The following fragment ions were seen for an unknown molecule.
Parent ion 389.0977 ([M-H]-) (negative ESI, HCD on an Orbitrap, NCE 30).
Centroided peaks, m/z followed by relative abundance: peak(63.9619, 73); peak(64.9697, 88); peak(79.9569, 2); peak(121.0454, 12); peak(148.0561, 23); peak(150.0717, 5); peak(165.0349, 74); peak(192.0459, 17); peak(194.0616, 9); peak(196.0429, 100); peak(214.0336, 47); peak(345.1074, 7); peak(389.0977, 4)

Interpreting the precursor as [M-H]- gives M = 389.0977 + 1.0073, i.e. 390.1050 Da.
formula_candidates=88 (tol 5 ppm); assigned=C19H19FN2O4S; error=+0.1 ppm; rdbe=11
Given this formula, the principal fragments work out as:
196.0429 C9H10NO2S-, loss of C10H8FNO2
148.0561 C9H7FN-, loss of C10H11NO4S
121.0454 C8H6F-, loss of C11H12N2O4S
64.9697 HO2S-, loss of C19H17FN2O2
63.9619 O2S-, loss of C19H18FN2O2
Our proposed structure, O=C(O)c1cc(F)cc2c1CN(S(=O)(=O)N1CCc3ccccc3C1)CC2, matches the formula C19H19FN2O4S.
